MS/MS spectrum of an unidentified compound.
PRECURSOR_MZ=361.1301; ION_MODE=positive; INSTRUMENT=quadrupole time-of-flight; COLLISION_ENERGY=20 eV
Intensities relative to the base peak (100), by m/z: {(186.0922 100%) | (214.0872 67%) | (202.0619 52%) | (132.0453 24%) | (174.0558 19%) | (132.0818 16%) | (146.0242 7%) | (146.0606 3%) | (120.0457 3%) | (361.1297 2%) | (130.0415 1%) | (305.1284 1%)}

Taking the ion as [M+H-NH3]+, the neutral mass is 361.1301 + 16.0193 = 377.1494 Da.
Within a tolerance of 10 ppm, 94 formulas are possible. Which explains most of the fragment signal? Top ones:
C17H20FN5O4 -1.5 ppm, 100%
C20H19N5O3 +1.5 ppm, 100%
C18H24N3O4P -2.8 ppm, 100%
C19H24ClN3O3 -3.3 ppm, 100%
Candidate C20H19N5O3 preferred (+1.5 ppm, RDBE 14); candidates such as C17H20FN5O4 achieve the same coverage only with more heteroatom kinds.
Interpreting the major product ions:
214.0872 C13H12NO2+, loss of C7H5N3O
202.0619 C10H8N3O2+, loss of C10H9NO
186.0922 C12H12NO+, loss of C8H5N3O2
174.0558 C10H8NO2+, loss of C10H9N3O
132.0453 C8H6NO+, loss of C12H11N3O2
Proposed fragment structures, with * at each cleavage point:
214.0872 *CCC(=O)N1Cc2ccccc2CC1C(*)=O
202.0619 *C(=O)CCn1nnc2ccccc2c1=O
186.0922 *CCC(=O)N1Cc2ccccc2CC1*
Match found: C20H19N5O3 / NC(=O)C1Cc2ccccc2CN1C(=O)CCn1nnc2ccccc2c1=O
